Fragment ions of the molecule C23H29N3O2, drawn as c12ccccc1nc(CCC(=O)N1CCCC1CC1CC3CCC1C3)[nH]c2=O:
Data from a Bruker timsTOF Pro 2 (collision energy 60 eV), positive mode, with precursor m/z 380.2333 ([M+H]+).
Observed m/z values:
major (30-100%):
173.071
moderate (5-30%):
201.066	130.066	132.045	155.061
minor (0-5%):
120.045	92.050	180.176
